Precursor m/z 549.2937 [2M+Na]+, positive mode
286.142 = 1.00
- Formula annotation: C15H21NO3
- Best-matching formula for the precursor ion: C30H42N2NaO6+
- Instrument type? Bruker timsTOF Pro 2
- Which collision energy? stepped 20/40/60 eV
- CCS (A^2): 227.0
